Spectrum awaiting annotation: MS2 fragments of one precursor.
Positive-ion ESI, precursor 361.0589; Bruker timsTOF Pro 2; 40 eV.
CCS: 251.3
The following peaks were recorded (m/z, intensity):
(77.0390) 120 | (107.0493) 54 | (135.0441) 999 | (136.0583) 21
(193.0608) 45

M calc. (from [M+H]+): 361.0589 - 1.0073 = 360.0516 Da
Accurate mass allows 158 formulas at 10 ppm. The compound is C13H11F3N4O3S (+3.4 ppm, 9 rings plus double bonds).
Fragment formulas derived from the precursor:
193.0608 C9H9N2O3+, loss of C4H3F3N2S
135.0441 C8H7O2+, loss of C5H5F3N4OS; methylenedioxybenzyl or methoxybenzoyl
107.0493 C7H7O+, loss of C6H5F3N4O2S
77.0390 C6H5+, loss of C7H7F3N4O3S; phenyl
Candidate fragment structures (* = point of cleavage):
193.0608 *NC(=O)CNC(=O)c1ccc(O*)cc1
135.0441 *C(=O)c1ccc(OC)cc1
107.0493 *c1ccc(OC)cc1
77.0390 *c1ccc(*)cc1
On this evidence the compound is 2-[(4-methoxyphenyl)formamido]-N-[5-(trifluoromethyl)-1,3,4-thiadiazol-2-yl]acetamide (C13H11F3N4O3S), SMILES COc1ccc(C(=O)NCC(=O)Nc2nnc(C(F)(F)F)s2)cc1.
